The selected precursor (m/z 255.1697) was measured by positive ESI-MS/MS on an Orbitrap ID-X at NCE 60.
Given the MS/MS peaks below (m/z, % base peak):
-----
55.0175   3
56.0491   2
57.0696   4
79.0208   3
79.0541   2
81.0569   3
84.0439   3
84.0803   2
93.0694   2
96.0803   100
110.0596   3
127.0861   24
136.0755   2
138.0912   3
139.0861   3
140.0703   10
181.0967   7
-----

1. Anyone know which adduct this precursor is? [M+H]+
2. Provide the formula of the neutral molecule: C13H22N2O3
3. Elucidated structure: CC(C)(C)OC(=O)N1CCCC2(CCC(=O)N2)C1
